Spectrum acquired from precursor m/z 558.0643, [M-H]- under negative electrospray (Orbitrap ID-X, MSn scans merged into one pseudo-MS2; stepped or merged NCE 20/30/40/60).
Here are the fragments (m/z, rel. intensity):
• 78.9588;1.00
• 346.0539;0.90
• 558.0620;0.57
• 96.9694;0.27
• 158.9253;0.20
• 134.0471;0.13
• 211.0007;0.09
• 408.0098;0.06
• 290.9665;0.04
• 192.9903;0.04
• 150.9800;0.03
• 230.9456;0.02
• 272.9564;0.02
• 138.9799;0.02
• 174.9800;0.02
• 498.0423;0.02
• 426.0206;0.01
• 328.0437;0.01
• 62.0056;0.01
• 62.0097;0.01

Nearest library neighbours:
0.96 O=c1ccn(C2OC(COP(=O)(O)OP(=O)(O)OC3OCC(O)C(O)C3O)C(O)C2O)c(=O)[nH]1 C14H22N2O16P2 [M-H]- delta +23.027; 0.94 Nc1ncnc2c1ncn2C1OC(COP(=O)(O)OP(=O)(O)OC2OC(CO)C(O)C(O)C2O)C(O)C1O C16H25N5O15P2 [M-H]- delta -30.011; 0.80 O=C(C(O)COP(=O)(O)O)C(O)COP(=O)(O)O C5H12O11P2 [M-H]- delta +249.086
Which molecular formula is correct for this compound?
C15H23N5O14P2
Ion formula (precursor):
C15H22N5O14P2-
Annotated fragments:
158.9253 HO6P2-; 96.9694 H2O4P-; 78.9588 O3P-
What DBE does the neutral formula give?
8
To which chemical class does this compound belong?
Purine nucleotides / Purine ribonucleotides
State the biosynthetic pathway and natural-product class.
Carbohydrates / Nucleosides / Purine nucleos(t)ides
What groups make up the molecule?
aldehyde; alcohol; phosphate; imidazole; pyrimidine
Candidate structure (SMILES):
Nc1ncnc2c1ncn2C1OC(COP(=O)(O)OP(=O)(O)OCC(O)C(O)C(O)C=O)C(O)C1O
Any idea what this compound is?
Adenosine 5'-diphosphoribose
